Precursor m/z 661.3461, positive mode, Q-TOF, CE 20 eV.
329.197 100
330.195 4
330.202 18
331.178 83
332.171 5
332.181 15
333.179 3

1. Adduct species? [2M+H]+
2. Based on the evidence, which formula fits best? C17H22N4O3
3. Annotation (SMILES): CC(C)CNC(=O)COc1ccc(NC(=O)c2cnn(C)c2)cc1
